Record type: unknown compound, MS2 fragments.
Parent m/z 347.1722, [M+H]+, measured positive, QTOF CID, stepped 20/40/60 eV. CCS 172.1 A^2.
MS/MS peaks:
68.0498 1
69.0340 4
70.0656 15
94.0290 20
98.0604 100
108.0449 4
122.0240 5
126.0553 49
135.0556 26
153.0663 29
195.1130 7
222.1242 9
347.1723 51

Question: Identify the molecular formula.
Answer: C17H22N4O4
Question: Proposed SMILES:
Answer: CNC(=O)c1cc(OC2CCN(C(=O)CN3CCCC3=O)C2)ccn1
